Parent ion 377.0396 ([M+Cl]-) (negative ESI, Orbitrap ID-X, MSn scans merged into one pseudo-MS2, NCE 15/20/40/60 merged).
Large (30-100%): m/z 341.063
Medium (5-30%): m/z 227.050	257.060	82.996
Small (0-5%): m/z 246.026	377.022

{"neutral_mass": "342.0708", "formula": "C14H18N2O4S2", "fragments": "341.063 C14H17N2O4S2-; 257.060 C10H13N2O4S-; 227.050 C9H11N2O3S-; 82.996 C4H3S-", "smiles": "Cc1noc(C)c1S(=O)(=O)NC1(c2cccs2)CCOCC1"}
